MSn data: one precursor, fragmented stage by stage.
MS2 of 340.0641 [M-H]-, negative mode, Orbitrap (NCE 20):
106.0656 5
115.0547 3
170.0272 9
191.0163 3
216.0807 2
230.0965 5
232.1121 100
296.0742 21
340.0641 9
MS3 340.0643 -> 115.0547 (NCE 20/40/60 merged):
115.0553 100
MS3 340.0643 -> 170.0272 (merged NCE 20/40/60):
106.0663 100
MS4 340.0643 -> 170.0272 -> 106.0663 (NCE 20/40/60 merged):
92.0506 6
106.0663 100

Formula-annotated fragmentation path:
C18H14NO4S- -(C11H6O2)-> C7H8NO2S- -(O2S)-> C7H8N-
1. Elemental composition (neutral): C18H15NO4S
2. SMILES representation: CN(c1ccccc1C(=O)O)S(=O)(=O)c1cccc2ccccc12
